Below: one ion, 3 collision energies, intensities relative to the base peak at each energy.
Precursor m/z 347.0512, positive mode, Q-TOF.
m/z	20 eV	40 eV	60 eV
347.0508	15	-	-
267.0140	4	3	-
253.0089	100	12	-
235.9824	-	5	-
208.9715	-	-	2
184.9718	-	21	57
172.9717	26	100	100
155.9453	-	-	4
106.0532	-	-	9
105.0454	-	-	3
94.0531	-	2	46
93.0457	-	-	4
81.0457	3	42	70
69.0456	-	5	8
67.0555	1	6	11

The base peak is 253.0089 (C9H10BrN4+) when the collision energy is low and 172.9717 (C5H6BrN2+) when it is high.
Adduct	[M+H]+
Fragments	253.0089 C9H10BrN4+, 184.9718 C6H6BrN2+, 172.9717 C5H6BrN2+, 81.0457 C4H5N2+, 67.0555 C5H7+
Formula	C15H15BrN4O
Smiles	O=C(C1CC=CC1)N(Cc1ncc[nH]1)c1cncc(Br)c1
